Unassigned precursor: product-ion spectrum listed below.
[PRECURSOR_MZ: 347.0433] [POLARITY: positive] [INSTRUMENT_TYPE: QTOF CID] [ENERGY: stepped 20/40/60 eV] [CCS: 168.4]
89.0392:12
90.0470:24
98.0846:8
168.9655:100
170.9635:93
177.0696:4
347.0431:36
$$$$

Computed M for [M+H]+: 347.0433 - 1.0073 = 346.0360
Allowing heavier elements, C13H19BrN2O2S fits at +2.8 ppm (RDBE 5).
Fragment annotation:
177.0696 C6H13N2O2S+, loss of C7H7Br
168.9655 C7H6Br+, loss of C6H14N2O2S
98.0846 C5H10N2+, loss of C8H10BrO2S
90.0470 C7H6+, loss of C6H14BrN2O2S
89.0392 C7H5+, loss of C6H15BrN2O2S
With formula C13H19BrN2O2S, the structure that explains the spectrum is CS(=O)(=O)N1CCCN(Cc2ccc(Br)cc2)CC1.
